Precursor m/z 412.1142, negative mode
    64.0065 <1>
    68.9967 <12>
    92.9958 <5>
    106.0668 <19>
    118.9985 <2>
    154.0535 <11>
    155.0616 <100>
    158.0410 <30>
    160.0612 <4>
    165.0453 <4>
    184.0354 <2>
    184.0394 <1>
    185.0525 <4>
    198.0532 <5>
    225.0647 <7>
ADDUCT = [M-H]-
NEUTRAL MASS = 413.1212
CANDIDATE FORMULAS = C21H17F6NO (+0.1 ppm), C19H14F3N7O (+0.7 ppm), C18H24NO8P (-6.0 ppm); 184 CHNOPSFCl formulas within 10 ppm
FORMULA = C19H14F3N7O
SMILES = Cc1ccccc1-n1ncc(C(=O)Nc2ccc(-n3nccn3)nc2)c1C(F)(F)F
INSTRUMENT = Bruker timsTOF Pro 2
COLLISION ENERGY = 60 eV
CCS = 198.9
